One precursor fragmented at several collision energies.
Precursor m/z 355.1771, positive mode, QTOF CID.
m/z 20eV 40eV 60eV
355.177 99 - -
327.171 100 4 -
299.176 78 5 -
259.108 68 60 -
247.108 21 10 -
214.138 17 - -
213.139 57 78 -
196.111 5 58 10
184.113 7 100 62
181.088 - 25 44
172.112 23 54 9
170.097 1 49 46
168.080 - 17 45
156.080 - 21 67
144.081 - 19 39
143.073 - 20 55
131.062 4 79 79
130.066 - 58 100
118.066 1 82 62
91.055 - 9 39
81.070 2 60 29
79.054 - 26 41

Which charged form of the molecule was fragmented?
[M+H]+
Top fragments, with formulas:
184.113 C13H14N+, 172.112 C12H14N+, 170.097 C12H12N+, 168.080 C12H10N+, 144.081 C10H10N+, 143.073 C10H9N+, 130.066 C9H8N+, 118.066 C8H8N+
What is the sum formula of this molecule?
C19H22N4O3
Elucidated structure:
O=C(c1cn(C2COCC2O)nn1)N1CC2(CCCC2)c2ccccc21
Known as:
(3S,4R)-4-[4-({1',2'-dihydrospiro[cyclopentane-1,3'-indol]-1'-yl}carbonyl)-1H-1,2,3-triazol-1-yl]oxolan-3-ol
